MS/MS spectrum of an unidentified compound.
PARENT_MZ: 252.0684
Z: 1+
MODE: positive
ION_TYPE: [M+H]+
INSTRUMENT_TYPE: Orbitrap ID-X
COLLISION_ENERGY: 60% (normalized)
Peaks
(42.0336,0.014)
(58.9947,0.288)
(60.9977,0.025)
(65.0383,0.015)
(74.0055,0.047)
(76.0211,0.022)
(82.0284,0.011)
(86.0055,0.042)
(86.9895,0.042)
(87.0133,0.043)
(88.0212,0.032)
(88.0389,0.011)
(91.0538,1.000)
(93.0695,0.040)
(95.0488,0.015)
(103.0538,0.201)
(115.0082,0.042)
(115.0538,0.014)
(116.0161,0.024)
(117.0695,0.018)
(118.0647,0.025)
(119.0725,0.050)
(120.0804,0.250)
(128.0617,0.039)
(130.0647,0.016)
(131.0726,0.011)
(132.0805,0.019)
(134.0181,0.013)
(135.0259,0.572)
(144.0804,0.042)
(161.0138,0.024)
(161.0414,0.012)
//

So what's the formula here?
C12H13NO3S
Which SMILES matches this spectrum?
O=C(O)C1CSC(Cc2ccccc2)C(=O)N1
Which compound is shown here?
6-benzyl-5-oxothiomorpholine-3-carboxylic acid
